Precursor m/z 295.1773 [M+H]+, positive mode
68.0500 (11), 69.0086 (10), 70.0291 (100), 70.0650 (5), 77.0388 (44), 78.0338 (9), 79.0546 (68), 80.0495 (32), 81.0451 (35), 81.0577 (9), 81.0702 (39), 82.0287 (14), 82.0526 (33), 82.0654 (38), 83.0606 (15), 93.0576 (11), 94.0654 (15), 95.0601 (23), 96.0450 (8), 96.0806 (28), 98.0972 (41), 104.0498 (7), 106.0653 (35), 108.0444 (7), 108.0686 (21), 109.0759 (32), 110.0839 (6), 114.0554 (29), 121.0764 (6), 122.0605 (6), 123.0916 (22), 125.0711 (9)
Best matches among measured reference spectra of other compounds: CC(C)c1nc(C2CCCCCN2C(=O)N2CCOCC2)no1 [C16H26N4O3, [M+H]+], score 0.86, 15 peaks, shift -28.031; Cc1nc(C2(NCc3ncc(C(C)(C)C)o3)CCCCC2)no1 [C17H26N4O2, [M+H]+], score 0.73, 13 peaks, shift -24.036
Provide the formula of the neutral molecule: C14H22N4O3
Main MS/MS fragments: 79.0546 C6H7+; 77.0388 C6H5+; 70.0291 C3H4NO+
Which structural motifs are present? urea, morpholine
Any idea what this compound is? 2-(5-methyl-1,2,4-oxadiazol-3-yl)-1-(morpholine-4-carbonyl)azepane
Structure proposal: Cc1nc(C2CCCCCN2C(=O)N2CCOCC2)no1
Instrument: Bruker timsTOF Pro 2
Energy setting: 60 eV
Collision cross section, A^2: 165.7
